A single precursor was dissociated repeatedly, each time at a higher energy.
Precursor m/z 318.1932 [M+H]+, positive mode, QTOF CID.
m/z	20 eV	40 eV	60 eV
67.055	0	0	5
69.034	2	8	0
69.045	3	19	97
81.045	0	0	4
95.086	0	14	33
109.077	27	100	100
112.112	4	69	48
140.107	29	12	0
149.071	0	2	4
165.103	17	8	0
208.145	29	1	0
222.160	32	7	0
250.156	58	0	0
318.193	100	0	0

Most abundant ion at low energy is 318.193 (C16H24N5O2+); at high energy it is 109.077 (C6H9N2+).
{"formula": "C16H23N5O2", "smiles": "CC(C)C(NC(=O)C(C)(C)n1cccn1)c1nc(C2CC2)no1", "name": "N-[1-(3-cyclopropyl-1,2,4-oxadiazol-5-yl)-2-methylpropyl]-2-methyl-2-(1H-pyrazol-1-yl)propanamide"}
